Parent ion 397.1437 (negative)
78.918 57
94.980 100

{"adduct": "[M+Cl]-", "candidate_formulas": "C21H22N4O2 (+0.1 ppm), C15H27ClF4N2O (-1.4 ppm), C16H25F3N4S (-2.5 ppm), C16H22F4N4O (+3.7 ppm), C19H27N2O3P (-4.5 ppm); 35 CHNOPSFCl formulas within 5 ppm", "formula": "C21H22N4O2", "instrument": "Orbitrap ID-X", "collision_energy": "NCE 60"}
